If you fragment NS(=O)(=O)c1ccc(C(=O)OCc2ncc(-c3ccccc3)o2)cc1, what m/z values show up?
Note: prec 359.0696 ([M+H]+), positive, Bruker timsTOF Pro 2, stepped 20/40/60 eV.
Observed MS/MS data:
77.039:0.12
103.055:1.00
105.034:0.10
158.060:0.86
Collision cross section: 193.1
